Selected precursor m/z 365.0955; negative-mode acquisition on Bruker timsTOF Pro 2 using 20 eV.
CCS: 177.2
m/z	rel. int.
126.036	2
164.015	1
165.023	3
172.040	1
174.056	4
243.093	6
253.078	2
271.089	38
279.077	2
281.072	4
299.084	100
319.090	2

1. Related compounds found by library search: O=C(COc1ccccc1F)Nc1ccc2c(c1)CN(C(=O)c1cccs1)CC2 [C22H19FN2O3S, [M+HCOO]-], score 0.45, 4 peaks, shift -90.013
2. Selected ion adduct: [M+HCOO]-
3. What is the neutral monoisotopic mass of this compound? 320.0972
4. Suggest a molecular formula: C16H14F2N2O3
5. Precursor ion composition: C17H15F2N2O5-
6. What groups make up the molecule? amide; benzene ring; aryl fluoride
7. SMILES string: NC(=O)c1cccc(CNC(=O)COc2ccc(F)cc2F)c1
